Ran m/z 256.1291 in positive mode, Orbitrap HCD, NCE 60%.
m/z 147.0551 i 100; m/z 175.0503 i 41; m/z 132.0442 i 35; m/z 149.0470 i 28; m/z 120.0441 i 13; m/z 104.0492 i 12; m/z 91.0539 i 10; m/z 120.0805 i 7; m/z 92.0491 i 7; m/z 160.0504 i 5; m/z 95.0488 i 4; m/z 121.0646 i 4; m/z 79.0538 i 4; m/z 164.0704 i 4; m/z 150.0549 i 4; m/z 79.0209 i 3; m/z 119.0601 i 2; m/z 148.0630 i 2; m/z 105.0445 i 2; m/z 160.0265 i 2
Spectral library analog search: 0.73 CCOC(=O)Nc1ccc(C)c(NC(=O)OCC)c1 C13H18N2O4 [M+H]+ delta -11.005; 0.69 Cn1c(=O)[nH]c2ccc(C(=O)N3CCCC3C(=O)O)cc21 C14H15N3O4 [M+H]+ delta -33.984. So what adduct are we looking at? [M+NH4]+. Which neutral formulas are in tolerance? C11H14N2O4 (-0.3 ppm), C11H20ClFS (-2.3 ppm), C6H15ClN6O2 (+3.2 ppm); 4 CHNOPSFCl formulas within 5 ppm. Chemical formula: C11H14N2O4. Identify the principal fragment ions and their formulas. 175.0503 C9H7N2O2+; 147.0551 C8H7N2O+; 132.0442 C8H6NO+. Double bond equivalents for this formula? 6. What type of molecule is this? Benzenoids > Benzene and substituted derivatives. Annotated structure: C(=O)(Nc1ccc(C)c(NC(=O)OC)c1)OC. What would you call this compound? Obtucarbamate A.
